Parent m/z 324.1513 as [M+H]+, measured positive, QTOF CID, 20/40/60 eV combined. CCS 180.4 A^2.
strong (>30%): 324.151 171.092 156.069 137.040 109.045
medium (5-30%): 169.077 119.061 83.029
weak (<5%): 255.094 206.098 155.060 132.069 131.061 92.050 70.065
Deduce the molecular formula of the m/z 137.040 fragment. C8H6FO+
Going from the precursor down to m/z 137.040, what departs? C11H13N3
Write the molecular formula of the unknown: C19H18FN3O
Degrees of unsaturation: 12
List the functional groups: amide, benzene ring, pyrrolidine, imidazole, aryl fluoride
Canonical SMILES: Cc1ccc(C(=O)N2CCCC2c2nc3ccccc3[nH]2)cc1F
Name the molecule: 2-[1-(3-fluoro-4-methylbenzoyl)pyrrolidin-2-yl]-1H-1,3-benzodiazole
